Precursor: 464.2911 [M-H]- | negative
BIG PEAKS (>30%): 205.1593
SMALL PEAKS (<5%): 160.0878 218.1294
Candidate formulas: C16H39F4N9S (-0.3 ppm), C28H39N3O3 (-1.6 ppm), C22H45Cl2N5O (-3.7 ppm), C25H40FN3O4 (-4.1 ppm), C25H49Cl2NS (+4.5 ppm); 31 CHNOPSFCl formulas within 5 ppm. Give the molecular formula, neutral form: C28H39N3O3. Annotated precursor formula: C28H38N3O3-. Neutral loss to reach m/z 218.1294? C16H22O2. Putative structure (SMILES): Cc1cc2nc(NCCCO)n(CC(=O)c3cc(C(C)(C)C)c(O)c(C(C)(C)C)c3)c2cc1C. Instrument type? Orbitrap ID-X. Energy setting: 60% (normalized).
